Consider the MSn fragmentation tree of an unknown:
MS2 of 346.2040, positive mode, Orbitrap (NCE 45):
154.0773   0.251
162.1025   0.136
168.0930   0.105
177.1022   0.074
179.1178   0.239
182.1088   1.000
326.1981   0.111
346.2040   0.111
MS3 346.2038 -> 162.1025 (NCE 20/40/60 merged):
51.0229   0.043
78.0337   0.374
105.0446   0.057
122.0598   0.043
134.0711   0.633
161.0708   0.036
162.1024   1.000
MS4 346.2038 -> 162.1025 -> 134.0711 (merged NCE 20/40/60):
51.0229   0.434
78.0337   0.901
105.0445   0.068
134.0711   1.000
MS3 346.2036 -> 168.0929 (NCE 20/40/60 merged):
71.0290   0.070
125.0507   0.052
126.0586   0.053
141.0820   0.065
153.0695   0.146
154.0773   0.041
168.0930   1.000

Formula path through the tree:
C18H25FN5O+ -(C9H13FN2O)-> C9H12N3+ -(C2H4)-> C7H8N3+
C18H25FN5O+ -(C10H14N2O)-> C8H11FN3+
adduct	[M+H]+
formula	C18H24FN5O
smiles	CCc1ncnc(N2CCCN(Cc3ccn(C)c(=O)c3)CC2)c1F
